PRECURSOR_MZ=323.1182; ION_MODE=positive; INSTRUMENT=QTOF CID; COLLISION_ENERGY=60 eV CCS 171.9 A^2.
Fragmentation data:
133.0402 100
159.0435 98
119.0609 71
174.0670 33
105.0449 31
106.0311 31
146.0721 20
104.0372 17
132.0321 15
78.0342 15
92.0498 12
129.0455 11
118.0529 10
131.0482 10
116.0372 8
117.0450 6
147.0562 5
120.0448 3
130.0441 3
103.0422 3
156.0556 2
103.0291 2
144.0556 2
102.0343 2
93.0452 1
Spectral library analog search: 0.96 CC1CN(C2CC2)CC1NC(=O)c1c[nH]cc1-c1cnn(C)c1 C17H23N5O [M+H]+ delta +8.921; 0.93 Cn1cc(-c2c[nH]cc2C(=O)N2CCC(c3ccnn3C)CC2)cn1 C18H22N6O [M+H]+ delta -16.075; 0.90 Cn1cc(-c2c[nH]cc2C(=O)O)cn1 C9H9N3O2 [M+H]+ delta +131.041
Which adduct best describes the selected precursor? [M+H]+
Determine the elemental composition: C14H18N4O3S
Neutral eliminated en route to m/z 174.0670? C5H11NO2S
Identify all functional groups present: amide, sulfone, pyrazole
Q: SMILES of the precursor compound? CC1CN(C(=O)c2c[nH]cc2-c2cnn(C)c2)CCS1(=O)=O
